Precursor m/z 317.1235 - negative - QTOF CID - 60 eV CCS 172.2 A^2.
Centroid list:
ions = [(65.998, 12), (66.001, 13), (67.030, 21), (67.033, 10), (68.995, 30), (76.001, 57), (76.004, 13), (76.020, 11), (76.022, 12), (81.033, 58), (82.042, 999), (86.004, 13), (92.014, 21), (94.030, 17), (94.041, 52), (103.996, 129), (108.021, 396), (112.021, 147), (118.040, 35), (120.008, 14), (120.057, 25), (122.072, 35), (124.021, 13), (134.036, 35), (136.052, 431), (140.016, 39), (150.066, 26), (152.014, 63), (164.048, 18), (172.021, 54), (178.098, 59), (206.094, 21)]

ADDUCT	[M-H]-
FORMULA	C13H17F3N4O2
SMILES	CC(C)n1nccc1NC(=O)C1CC(=O)N(CC(F)(F)F)C1
NAME	5-oxo-N-[1-(propan-2-yl)-1H-pyrazol-5-yl]-1-(2,2,2-trifluoroethyl)pyrrolidine-3-carboxamide
